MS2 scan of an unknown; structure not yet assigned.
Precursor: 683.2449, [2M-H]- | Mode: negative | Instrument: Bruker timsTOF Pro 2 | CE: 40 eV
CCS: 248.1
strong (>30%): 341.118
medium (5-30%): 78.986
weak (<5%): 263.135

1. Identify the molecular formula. C15H22N2O5S
2. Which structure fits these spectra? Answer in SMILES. CS(=O)(=O)N1CCCN(CCOc2cccc(C(=O)O)c2)CC1
